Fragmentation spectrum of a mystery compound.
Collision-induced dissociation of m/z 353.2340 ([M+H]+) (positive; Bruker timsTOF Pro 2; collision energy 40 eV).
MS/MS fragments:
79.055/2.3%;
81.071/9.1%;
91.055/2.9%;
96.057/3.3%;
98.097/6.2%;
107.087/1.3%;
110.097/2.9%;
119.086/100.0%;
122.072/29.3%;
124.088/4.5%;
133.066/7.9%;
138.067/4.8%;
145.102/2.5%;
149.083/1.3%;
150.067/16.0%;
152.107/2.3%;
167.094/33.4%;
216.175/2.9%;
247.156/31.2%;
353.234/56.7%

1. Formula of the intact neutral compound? C21H28N4O
2. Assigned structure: Cc1ccc(C2(CNC(=O)C3CCc4nncn4C3)CCCC2)c(C)c1
